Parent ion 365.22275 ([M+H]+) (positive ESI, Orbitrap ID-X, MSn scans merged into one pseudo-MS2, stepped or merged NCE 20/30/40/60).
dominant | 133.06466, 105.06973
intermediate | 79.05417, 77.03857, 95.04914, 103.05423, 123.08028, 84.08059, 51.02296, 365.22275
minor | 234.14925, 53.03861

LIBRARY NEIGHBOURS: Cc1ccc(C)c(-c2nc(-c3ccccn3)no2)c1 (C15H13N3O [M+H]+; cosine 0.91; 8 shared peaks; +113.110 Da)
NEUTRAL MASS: 364.2151
FORMULA: C23H28N2O2
FRAGMENTS: 133.06466 C9H9O+, 105.06973 C8H9+, 77.03857 C6H5+
DIAGNOSTIC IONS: 77.03857 = phenyl
RDBE: 11
GROUPS: amide, benzene ring, pyrrolidine
SMILES: Cc1cccc(C(=O)NC2(C)CCN(C(=O)c3cccc(C)c3C)C2)c1C
